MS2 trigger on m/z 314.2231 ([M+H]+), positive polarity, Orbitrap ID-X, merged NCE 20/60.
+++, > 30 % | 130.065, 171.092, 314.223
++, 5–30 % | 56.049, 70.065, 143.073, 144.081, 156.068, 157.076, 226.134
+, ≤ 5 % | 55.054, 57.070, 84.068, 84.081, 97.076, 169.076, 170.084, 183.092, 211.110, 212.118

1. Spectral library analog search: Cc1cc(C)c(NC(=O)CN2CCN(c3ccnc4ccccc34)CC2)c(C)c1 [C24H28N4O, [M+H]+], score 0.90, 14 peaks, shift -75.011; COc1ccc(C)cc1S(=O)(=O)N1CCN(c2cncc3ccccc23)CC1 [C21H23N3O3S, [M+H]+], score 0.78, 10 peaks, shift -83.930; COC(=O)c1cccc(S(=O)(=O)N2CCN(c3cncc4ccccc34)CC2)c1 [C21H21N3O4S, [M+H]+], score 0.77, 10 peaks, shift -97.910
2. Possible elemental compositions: C19H27N3O (+1.3 ppm), C16H28FN3O2 (-2.3 ppm), C9H25F2N9O (+2.6 ppm), C17H32NO2P (-4.0 ppm), C18H32ClNO (-4.5 ppm); 7 CHNOPSFCl formulas within 5 ppm
3. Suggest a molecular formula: C19H27N3O
4. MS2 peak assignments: 171.092 C11H11N2+; 157.076 C10H9N2+; 130.065 C9H8N+
5. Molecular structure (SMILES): CC(C)(C)C(O)CN1CCN(c2ccnc3ccccc23)CC1
